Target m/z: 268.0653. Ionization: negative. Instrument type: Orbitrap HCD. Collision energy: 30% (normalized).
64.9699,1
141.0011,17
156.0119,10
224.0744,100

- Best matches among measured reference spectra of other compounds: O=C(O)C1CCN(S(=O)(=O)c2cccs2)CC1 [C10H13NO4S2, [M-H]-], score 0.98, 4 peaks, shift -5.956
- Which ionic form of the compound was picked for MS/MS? [M-H]-
- Formulas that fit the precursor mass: C12H15NO4S (+1.5 ppm), C9H16FNO5S (-2.8 ppm), C7H16ClN5O2S (+4.7 ppm), C13H8FN5O (+4.8 ppm); 12 CHNOPSFCl formulas within 5 ppm
- Chemical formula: C12H15NO4S
- Assign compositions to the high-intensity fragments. 224.0744 C11H14NO2S-, 156.0119 C6H6NO2S-, 141.0011 C6H5O2S-
- Name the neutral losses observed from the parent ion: CO2 (carbon dioxide) to 224.0744
- What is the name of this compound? 1-(phenylsulfonyl)piperidine-3-carboxylic acid
- Report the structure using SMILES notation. O=C(O)C1CCCN(S(=O)(=O)c2ccccc2)C1
